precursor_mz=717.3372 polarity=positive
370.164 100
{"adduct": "[2M+Na]+", "formula": "C19H25NO5", "fragments": "370.164 C19H25NNaO5+", "instrument": "Bruker timsTOF Pro 2", "collision_energy": "20 eV", "ccs": "262.2"}
